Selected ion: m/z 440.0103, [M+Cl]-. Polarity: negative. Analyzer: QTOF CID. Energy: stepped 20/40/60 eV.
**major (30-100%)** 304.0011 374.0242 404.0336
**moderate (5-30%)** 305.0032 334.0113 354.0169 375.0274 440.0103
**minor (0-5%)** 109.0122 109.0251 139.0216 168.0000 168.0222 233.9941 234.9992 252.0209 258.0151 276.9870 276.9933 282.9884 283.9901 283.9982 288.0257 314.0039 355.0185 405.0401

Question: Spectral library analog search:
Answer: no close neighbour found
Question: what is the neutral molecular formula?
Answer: C17H15ClF3NO3S
Question: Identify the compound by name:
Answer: N-{1-[4-chloro-2-(trifluoromethyl)phenyl]-2-hydroxyethyl}-4H,6H,7H-thieno[3,2-c]pyran-2-carboxamide
Question: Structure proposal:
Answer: O=C(NC(CO)c1ccc(Cl)cc1C(F)(F)F)c1cc2c(s1)CCOC2
